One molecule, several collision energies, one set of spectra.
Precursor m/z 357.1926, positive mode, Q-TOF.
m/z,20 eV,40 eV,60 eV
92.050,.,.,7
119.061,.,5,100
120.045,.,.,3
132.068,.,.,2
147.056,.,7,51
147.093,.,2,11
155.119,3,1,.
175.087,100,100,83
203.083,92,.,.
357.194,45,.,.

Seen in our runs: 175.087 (C10H11N2O+) tops the low-energy scan, 119.061 (C7H7N2+) tops the high-energy scan.
adduct: [M+H]+
fragments: 203.083 C11H11N2O2+, 175.087 C10H11N2O+, 147.093 C9H11N2+, 147.056 C8H7N2O+, 119.061 C7H7N2+
formula: C19H24N4O3
smiles: CCn1c(=O)n(CC(=O)N2CCCC3C(=O)N(C)CC32)c2ccccc21
